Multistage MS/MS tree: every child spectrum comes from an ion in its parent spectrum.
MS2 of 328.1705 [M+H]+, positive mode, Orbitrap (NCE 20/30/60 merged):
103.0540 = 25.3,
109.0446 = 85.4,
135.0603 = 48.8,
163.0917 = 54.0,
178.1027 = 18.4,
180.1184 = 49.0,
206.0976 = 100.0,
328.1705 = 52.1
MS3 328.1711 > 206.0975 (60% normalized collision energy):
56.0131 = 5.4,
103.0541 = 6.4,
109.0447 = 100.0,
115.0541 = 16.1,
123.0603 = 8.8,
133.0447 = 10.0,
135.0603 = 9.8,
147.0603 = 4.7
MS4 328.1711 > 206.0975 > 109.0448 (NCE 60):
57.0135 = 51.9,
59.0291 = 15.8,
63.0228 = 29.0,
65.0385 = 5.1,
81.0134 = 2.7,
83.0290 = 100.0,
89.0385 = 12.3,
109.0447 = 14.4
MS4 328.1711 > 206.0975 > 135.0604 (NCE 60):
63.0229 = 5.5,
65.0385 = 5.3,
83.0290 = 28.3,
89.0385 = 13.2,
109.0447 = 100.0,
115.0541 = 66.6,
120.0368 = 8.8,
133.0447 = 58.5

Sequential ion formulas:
C20H23FNO2+ -(C8H10O)-> C12H13FNO+ -(C5H7NO)-> C7H6F+
C20H23FNO2+ -(C8H10O)-> C12H13FNO+ -(C3H5NO)-> C9H8F+
- Molecular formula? C20H22FNO2
- Predicted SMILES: O=C(C(O)Cc1ccccc1)N1CCC(c2ccc(F)cc2)CC1
